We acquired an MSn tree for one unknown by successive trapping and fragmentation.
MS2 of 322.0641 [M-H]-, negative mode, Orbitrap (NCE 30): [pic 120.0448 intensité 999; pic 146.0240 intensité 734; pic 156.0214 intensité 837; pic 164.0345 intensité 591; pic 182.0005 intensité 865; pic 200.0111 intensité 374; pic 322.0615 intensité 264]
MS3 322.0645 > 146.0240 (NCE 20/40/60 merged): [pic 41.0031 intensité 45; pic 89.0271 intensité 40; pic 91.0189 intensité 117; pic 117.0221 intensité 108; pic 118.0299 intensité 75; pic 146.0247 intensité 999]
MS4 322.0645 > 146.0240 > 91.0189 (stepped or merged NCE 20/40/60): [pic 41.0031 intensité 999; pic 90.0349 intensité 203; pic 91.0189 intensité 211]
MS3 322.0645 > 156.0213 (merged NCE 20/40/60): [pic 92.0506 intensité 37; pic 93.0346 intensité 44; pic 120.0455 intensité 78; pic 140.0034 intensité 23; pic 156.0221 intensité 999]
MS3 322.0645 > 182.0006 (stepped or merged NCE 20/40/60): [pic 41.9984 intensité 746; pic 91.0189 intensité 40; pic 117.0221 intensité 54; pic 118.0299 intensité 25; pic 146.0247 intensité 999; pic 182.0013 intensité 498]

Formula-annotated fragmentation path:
C16H14ClFNO3- -(C8H10ClFO)-> C8H4NO2- -(C2HNO)-> C6H3O-
C16H14ClFNO3- -(C9H7FO2)-> C7H7ClNO-
C16H14ClFNO3- -(C8H9FO)-> C8H5ClNO2-
1. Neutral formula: C16H15ClFNO3
2. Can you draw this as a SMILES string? O=C(NCc1ccc(Cl)c(O)c1)OCCc1ccc(F)cc1
3. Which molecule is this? 4-FLUOROPHENETHYL 4-CHLORO-3-HYDROXYBENZYLCARBAMATE
